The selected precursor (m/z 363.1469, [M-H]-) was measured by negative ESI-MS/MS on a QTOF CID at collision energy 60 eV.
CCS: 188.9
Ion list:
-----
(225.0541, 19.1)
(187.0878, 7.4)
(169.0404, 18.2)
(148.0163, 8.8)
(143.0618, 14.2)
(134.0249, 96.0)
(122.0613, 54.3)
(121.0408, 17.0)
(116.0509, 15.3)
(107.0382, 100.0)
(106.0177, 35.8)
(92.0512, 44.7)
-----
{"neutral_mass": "364.1535", "formula": "C20H20N4O3", "groups": "amide, methoxy, benzene ring, pyrazole", "smiles": "COc1cccc(NC(=O)CN(C)C(=O)c2cnn(-c3ccccc3)c2)c1"}
